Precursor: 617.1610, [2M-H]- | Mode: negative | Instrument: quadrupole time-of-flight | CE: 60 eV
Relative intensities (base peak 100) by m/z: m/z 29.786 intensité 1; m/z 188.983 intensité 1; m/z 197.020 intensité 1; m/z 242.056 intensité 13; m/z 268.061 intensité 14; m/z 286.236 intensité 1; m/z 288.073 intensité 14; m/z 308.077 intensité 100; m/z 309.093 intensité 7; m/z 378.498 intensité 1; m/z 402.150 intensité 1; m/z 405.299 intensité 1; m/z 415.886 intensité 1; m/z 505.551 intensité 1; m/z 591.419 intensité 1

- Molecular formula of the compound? C13H10F3N5O
- Give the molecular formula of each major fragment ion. 308.077 C13H9F3N5O-
